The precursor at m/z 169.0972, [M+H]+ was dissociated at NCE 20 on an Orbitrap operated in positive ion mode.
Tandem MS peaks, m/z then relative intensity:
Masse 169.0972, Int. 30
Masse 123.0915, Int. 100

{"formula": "C8H12N2O2", "precursor_ion": "C8H13N2O2+", "groups": "carboxylic acid; pyrazole", "smiles": "CCC(C(=O)O)n1nccc1C"}
